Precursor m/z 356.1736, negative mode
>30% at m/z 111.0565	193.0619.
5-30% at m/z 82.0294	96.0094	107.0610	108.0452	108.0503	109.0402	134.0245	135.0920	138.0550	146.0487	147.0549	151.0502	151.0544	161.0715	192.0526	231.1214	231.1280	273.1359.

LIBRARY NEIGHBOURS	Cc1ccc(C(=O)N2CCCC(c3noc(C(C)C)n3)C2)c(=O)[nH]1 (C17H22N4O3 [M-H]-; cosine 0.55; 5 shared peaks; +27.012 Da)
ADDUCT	[M-H]-
NEUTRAL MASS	357.1801
FORMULA	C18H23N5O3
PRECURSOR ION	C18H22N5O3-
FRAGMENTS	193.0619 C9H9N2O3-; 138.0550 C7H8NO2-; 135.0920 C8H11N2-; 111.0565 C5H7N2O-; 109.0402 C5H5N2O-; 108.0452 C6H6NO-; 96.0094 C4H2NO2-; 82.0294 C4H4NO-
GROUPS	amide, lactam, pyrazole
SMILES	Cc1ncc(CNC(=O)C2CC(=O)N(C3CC3)C2c2cnn(C)c2C)o1
INSTRUMENT	Bruker timsTOF Pro 2
COLLISION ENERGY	40 eV
CCS	191.2
